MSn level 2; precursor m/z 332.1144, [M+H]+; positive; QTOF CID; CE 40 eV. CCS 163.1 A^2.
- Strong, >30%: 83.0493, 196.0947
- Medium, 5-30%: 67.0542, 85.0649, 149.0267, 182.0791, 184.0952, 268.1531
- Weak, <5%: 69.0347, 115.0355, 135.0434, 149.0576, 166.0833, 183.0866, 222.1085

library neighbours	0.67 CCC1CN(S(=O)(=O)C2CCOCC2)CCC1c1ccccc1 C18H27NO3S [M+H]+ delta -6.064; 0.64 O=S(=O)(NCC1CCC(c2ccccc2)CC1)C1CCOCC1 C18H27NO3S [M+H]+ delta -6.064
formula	C12H20F3NO4S
fragments	184.0952 C7H13F3NO+; 182.0791 C7H11F3NO+; 83.0493 C5H7O+
smiles	O=S(=O)(CC1CCOC1)N1CCC(C(O)C(F)(F)F)CC1
